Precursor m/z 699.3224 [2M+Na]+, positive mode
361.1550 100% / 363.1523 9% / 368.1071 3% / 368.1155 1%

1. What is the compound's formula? C17H26N2O3S
2. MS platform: Bruker timsTOF Pro 2
3. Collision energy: 20 eV
4. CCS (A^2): 246.3
